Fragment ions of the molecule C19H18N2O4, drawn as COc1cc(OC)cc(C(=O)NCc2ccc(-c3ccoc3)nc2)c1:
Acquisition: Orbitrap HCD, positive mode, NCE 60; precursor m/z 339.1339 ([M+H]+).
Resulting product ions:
79.0539:5[C6H7+] 94.0409:11[C6H6O+] 95.0488:17[C6H7O+] 103.0539:6 109.0644:8[C7H9O+] 118.0648:4[C8H8N+] 122.0358:46[C7H6O2+] 124.0515:40[C7H8O2+] 125.0593:15[C7H9O2+] 130.0647:29[C9H8N+] 131.0488:11 135.0549:7[C7H7N2O+] 137.0593:15[C8H9O2+] 145.0755:6[C9H9N2+] 151.0386:8[C8H7O3+] 155.0699:99 158.0597:96[C10H8NO+] 165.0543:100[C9H9O3+] 173.0708:51[C10H9N2O+] 281.0925:5[C16H13N2O3+]
